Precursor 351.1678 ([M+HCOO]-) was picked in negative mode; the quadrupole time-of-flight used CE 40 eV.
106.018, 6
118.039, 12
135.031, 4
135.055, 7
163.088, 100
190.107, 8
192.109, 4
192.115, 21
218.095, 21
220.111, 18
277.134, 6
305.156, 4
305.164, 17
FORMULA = C15H22N4O3
FRAGMENTS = 218.095 C11H12N3O2-; 192.115 C10H14N3O-; 163.088 C9H11N2O-
GROUPS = amide, piperidine
SMILES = C1CCC(C(=O)NCCC)CN1C(=O)c1ccc(=O)n(C)n1
